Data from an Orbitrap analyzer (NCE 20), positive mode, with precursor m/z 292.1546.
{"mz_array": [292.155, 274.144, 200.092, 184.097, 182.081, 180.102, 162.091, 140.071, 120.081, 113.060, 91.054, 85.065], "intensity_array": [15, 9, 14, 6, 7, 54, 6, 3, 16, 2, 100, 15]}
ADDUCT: [M+H]+
FORMULA: C16H21NO4
SMILES: O=C(O)CCN(Cc1ccccc1)C(=O)C1CCOCC1
